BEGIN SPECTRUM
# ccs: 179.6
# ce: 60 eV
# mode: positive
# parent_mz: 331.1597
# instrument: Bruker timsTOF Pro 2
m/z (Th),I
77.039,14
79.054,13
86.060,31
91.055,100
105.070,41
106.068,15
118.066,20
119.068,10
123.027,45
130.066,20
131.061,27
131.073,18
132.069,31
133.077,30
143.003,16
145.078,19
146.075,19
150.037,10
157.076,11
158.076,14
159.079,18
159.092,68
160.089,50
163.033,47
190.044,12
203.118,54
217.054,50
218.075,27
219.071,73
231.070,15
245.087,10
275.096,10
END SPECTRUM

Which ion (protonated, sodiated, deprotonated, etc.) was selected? [M+H]+. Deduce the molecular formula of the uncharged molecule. C17H22N4OS. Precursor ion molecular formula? C17H23N4OS+. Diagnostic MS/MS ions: 77.039 = phenyl. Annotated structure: C=C(C)CSc1nnc(N2CCOCC2)n1-c1cccc(C)c1.
